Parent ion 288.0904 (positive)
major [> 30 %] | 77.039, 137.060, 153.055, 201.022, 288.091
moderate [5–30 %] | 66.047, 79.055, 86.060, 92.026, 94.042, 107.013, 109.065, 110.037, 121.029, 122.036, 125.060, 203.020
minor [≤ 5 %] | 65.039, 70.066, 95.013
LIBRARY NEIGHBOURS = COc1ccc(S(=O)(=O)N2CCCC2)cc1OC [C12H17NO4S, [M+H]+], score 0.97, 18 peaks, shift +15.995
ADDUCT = [M+H]+
NEUTRAL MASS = 287.0827
CANDIDATE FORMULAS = C12H17NO5S (+1.3 ppm), C10H20ClFNO3P (-7.7 ppm), C12H14FNO6 (+9.1 ppm); 36 CHNOPSFCl formulas within 10 ppm
FORMULA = C12H17NO5S
PRECURSOR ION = C12H18NO5S+
FRAGMENTS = 201.022 C8H9O4S+, 137.060 C8H9O2+, 77.039 C6H5+
SMILES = C(O)C1CN(S(=O)(=O)c2ccc(OC)c(OC)c2)C1
INSTRUMENT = Bruker timsTOF Pro 2
COLLISION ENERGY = stepped 20/40/60 eV
CCS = 162.8
